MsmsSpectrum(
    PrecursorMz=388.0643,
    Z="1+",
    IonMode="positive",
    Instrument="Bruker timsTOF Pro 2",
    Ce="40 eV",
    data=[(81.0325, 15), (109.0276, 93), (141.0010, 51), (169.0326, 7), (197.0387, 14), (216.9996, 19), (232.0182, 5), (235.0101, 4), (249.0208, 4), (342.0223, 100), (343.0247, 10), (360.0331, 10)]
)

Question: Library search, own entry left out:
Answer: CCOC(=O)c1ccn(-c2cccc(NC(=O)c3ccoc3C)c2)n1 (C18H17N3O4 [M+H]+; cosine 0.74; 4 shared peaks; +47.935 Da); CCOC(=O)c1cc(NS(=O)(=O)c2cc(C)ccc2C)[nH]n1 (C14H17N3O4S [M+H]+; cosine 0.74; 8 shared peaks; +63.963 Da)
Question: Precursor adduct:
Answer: [M+H]+
Question: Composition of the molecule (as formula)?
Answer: C14H17N3O6S2
Question: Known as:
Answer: ethyl 5-[4-(ethanesulfonyl)benzenesulfonamido]-1H-pyrazole-3-carboxylate
Question: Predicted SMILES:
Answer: CCOC(=O)c1cc(NS(=O)(=O)c2ccc(S(=O)(=O)CC)cc2)[nH]n1
